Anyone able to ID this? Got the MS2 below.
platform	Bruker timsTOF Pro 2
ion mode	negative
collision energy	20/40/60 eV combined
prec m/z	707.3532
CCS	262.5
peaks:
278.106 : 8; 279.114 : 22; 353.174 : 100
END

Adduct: [2M-H]-
Formula: C18H22N6O2
Smiles: CN1CCOC(CNc2nc3ccccc3c(=O)[nH]2)C1c1ccnn1C
